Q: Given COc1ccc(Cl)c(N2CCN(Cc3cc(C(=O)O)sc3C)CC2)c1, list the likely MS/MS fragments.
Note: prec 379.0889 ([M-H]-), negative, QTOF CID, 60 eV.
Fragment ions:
strong (>30%): [109.012 [C6H5S-],118.029 [C7H4NO-],140.997,154.005 [C7H5ClNO-],156.021 [C7H7ClNO-]]
medium (5-30%): [105.022,110.019 [C6H6S-],131.036]
CCS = 188.4
